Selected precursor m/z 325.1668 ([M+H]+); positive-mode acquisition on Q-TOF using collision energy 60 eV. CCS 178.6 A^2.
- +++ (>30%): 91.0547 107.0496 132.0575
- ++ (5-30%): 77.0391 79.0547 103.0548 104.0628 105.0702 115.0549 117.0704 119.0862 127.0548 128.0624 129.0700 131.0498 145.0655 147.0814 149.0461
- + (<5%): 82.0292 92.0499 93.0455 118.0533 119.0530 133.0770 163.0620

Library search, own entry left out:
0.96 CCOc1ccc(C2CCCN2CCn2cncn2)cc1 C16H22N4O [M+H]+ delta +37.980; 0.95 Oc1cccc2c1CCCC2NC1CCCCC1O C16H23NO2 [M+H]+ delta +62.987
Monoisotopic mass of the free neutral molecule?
324.1586
What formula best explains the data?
C18H20N4O2
Diagnostic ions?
91.0547 = benzyl/tropylium; 77.0391 = phenyl
Compound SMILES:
CCOc1ccc(C2CCCN2c2ncnc3onc(C)c23)cc1
